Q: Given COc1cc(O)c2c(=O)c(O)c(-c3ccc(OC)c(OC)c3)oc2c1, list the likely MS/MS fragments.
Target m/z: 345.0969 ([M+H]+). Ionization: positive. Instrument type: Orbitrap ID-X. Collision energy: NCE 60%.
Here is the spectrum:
329.0654 (100), 301.0707 (47), 167.0335 (16), 283.0599 (11), 284.0678 (9), 313.0705 (9), 153.0541 (7), 285.0756 (5), 271.0598 (5), 286.0473 (5), 300.0626 (5), 241.0491 (5)
